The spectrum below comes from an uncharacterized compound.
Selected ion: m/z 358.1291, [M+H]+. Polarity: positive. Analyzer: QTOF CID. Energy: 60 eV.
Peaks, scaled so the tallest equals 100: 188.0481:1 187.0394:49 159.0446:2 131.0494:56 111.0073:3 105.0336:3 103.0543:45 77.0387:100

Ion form [M+H]+; neutral M computed as 358.1291 - 1.0073 = 357.1218.
Of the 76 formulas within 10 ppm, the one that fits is C19H19NO6 (+1.6 ppm, RDBE 11).
Identify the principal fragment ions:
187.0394 C11H7O3+, loss of C8H13NO3
131.0494 C9H7O+, loss of C10H13NO5
105.0336 C7H5O+, loss of C12H15NO5
103.0543 C8H7+, loss of C11H13NO6
77.0387 C6H5+, loss of C13H15NO6; phenyl
Proposed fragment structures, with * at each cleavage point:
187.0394 *C(=O)c1ccc(Oc2ccccc2)o1
77.0387 *c1ccccc1
It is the C19H19NO6 compound drawn as O=C(c1ccc(Oc2ccccc2)o1)N1CC2COCCC2(C(=O)O)C1.
